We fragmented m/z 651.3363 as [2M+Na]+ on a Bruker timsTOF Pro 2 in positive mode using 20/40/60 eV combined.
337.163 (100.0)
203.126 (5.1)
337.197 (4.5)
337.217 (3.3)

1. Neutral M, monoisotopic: 314.1743
2. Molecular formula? C17H22N4O2
3. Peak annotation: 337.163 C17H22N4NaO2+, 203.126 C9H16N4Na+
4. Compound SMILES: CCn1cnnc1C1CCN(C(=O)COc2ccccc2)CC1
